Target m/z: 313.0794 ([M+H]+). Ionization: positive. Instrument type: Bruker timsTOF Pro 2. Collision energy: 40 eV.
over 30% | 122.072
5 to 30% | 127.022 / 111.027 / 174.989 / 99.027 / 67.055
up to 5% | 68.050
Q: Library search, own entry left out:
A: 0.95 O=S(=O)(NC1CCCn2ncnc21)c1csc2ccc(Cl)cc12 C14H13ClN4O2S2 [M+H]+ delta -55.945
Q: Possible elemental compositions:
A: C11H15ClF6O (+1.8 ppm), C12H16N4O2S2 (+2.1 ppm), C7H17ClN8S2 (+4.8 ppm), C16H12N2O5 (-8.0 ppm), C12H13FN4O3S (+9.2 ppm); 73 CHNOPSFCl formulas within 10 ppm
Q: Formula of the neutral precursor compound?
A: C12H16N4O2S2
Q: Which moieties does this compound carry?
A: sulfonamide; thiophene
Q: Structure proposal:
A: Cc1cc(S(=O)(=O)NC2CCCn3ncnc32)sc1C
